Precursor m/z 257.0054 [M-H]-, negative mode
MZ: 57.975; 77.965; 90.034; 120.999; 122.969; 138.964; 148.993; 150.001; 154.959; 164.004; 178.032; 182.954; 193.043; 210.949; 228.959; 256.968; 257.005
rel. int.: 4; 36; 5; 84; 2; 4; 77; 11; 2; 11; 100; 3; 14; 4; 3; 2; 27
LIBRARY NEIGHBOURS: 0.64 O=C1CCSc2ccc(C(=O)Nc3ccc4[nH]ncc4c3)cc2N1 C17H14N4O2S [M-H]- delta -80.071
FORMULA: C9H10N2O3S2
RDBE: 6
NAME: ethoxzolamide
SMILES: CCOc1ccc2nc(S(N)(=O)=O)sc2c1
INSTRUMENT: Orbitrap ID-X
COLLISION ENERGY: merged NCE 20/30/60
